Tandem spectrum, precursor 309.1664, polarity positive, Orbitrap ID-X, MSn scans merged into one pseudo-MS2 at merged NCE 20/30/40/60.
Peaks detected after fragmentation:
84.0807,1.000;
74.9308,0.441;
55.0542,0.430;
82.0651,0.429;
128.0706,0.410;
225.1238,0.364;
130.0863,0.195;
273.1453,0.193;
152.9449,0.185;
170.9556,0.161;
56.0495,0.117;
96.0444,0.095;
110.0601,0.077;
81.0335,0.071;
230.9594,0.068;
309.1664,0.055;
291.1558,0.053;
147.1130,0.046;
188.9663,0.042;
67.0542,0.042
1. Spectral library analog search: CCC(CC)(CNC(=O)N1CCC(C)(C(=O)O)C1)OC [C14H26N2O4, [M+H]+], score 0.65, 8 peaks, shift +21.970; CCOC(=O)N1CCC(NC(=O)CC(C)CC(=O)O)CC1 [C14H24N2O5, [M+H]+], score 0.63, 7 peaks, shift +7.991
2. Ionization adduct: [M+H]+
3. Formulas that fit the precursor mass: C11H22F2N6S (-1.1 ppm), C21H24S (-2.4 ppm), C12H24N2O7 (+2.5 ppm); 12 CHNOPSFCl formulas within 5 ppm
4. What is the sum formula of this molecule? C12H24N2O7
5. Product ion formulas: 84.0807 C5H10N+; 82.0651 C5H8N+; 55.0542 C4H7+
6. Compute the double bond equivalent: 2
7. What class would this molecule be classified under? Amino acids, peptides, and analogues
8. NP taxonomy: Carbohydrates; Aminosugars and aminoglycosides; Aminosugars
9. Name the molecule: fructosyl-lysine
10. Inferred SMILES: NC(CCCCNCC(=O)C(O)C(O)C(O)CO)C(=O)O
11. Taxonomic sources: Escherichia coli
